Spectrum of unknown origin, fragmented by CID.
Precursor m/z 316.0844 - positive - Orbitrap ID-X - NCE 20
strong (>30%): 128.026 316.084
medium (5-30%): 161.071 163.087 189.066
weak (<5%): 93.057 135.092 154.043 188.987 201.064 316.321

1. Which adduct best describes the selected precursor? [M+H]+
2. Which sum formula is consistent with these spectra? C16H14ClN3O2
3. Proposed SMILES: CN1C(=O)Cc2cc(NC(=O)Nc3cccc(Cl)c3)ccc21
